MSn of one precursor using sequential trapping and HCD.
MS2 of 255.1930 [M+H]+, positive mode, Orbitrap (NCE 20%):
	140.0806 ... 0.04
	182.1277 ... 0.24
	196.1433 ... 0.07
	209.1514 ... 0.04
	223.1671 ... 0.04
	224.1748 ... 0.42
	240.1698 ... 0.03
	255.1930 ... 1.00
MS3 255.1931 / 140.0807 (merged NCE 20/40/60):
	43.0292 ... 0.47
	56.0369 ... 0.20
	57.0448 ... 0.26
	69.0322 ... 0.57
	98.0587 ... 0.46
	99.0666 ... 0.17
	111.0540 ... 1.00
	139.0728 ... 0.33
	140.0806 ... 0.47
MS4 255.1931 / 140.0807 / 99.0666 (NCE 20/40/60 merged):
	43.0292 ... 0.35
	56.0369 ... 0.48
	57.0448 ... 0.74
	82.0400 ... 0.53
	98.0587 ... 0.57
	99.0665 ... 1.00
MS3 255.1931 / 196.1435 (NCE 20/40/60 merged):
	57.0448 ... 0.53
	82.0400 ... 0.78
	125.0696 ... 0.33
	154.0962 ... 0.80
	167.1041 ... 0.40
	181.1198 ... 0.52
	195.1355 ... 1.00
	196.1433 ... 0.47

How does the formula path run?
C11H23N6O+, minus C7H15O gives C4H8N6+, minus CHN2 gives C3H7N4+
{"formula": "C11H22N6O", "smiles": "CCCNc1nc(NCCC)nc(N(C)OC)n1"}
